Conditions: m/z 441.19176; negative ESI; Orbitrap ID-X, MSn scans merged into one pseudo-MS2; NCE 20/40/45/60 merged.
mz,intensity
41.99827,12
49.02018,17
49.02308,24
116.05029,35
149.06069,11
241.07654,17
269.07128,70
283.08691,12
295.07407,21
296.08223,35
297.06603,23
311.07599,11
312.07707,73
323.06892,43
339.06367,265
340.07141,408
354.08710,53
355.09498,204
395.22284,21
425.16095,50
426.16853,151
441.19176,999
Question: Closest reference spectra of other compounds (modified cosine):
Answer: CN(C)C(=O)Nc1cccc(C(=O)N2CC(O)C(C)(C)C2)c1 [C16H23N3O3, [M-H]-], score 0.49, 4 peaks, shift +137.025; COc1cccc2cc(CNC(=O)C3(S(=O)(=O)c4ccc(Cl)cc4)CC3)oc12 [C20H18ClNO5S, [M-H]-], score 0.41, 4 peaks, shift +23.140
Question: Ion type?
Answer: [M-H]-
Question: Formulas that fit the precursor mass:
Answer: C13H31ClN10O3S (+0.1 ppm), C15H32Cl2F4N6 (-2.5 ppm), C26H26N4O3 (-3.3 ppm), C20H31ClF4N2O2 (-4.5 ppm), C21H32ClFN4OS (+4.7 ppm); 79 CHNOPSFCl formulas within 5 ppm
Question: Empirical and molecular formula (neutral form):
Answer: C26H26N4O3
Question: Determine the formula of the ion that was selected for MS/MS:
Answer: C26H25N4O3-
Question: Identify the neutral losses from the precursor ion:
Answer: CH3 (a methyl radical) to 426.16853
Question: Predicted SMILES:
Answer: COc1ccc2c(c1)c(C1=C(c3c[nH]c4ccccc34)C(=O)NC1=O)cn2CCCN(C)C
